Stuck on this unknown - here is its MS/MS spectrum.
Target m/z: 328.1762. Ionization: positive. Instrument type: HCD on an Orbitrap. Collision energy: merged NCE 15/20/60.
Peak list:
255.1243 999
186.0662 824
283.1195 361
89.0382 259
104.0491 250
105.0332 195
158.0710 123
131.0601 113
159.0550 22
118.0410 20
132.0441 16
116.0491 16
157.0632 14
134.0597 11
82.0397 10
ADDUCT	[M+H]+
NEUTRAL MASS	327.1695
PRECURSOR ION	C17H22N5O2+
FRAGMENTS	283.1195 C15H15N4O2+; 255.1243 C14H15N4O+; 186.0662 C10H8N3O+; 158.0710 C9H8N3+; 131.0601 C8H7N2+; 105.0332 C7H5O+; 104.0491 C7H6N+; 89.0382 C7H5+
NEUTRAL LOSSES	C2H7N (dimethylamine or ethylamine) to 283.1195
DIAGNOSTIC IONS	105.0332 = benzoyl
FORMULA	C17H21N5O2
RDBE	10
GROUPS	amide, benzene ring, pyrrolidine
SMILES	CN(C)C(=O)C1CCCN1C(=O)c1ccc(Cn2cncn2)cc1
